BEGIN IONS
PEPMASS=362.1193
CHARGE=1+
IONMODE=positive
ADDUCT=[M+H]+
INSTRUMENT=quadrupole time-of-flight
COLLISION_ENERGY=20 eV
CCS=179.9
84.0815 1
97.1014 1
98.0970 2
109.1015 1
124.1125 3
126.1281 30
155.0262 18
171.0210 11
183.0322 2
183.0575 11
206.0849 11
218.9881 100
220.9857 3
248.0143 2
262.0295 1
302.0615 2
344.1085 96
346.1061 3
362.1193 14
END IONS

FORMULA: C16H24ClNO4S
FRAGMENTS: 344.1085 C16H23ClNO3S+; 218.9881 C8H8ClO3S+; 206.0849 C8H16NO3S+; 155.0262 C8H8ClO+; 126.1281 C8H16N+
NEUTRAL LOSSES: H2O (water) to 344.1085
SMILES: COc1cc(C)c(S(=O)(=O)N2CCC(C)CC2C(C)O)cc1Cl
